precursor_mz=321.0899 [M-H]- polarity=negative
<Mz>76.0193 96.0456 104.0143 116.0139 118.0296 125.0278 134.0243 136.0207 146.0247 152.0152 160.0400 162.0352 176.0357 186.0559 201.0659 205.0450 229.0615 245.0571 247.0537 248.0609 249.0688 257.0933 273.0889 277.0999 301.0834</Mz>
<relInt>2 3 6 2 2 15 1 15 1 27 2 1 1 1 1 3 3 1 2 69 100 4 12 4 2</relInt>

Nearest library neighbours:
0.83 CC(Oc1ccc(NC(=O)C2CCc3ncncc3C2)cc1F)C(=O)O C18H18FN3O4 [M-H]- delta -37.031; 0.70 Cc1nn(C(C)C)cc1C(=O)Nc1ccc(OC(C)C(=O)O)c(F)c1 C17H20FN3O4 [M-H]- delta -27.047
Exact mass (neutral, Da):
322.0965
Q: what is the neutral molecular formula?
C15H15FN2O5
Exercise: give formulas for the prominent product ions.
277.0999 C14H14FN2O3-, 257.0933 C14H13N2O3-, 249.0688 C12H10FN2O3-, 248.0609 C12H9FN2O3-, 152.0152 C7H3FNO2-, 136.0207 C7H3FNO-, 125.0278 C6H4FNO-, 104.0143 C6H2NO-
Structural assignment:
Cc1nc(C)c(C(=O)Nc2ccc(OC(C)C(=O)O)c(F)c2)o1
Which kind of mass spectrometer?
Bruker timsTOF Pro 2
Collision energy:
20/40/60 eV combined
CCS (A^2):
250.1
